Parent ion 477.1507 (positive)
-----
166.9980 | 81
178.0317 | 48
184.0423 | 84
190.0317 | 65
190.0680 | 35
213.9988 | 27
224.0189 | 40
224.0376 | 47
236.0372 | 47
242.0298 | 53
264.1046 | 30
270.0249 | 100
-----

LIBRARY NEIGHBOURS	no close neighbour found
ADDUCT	[M+H]+
CANDIDATE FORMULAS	C16H22F6N6O2S (+1.1 ppm), C23H28N2O5S2 (-1.1 ppm), C22H23F2N4O4P (+1.9 ppm), C25H23F3O6 (-2.6 ppm); 189 CHNOPSFCl formulas within 5 ppm
FORMULA	C23H28N2O5S2
SMILES	C1(NC(CCc2ccccc2)C(=O)OCC)CSC(c2cccs2)CN(CC(=O)O)C1=O
NAME	Temocapril
INSTRUMENT	Orbitrap ID-X
COLLISION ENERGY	30% (normalized)
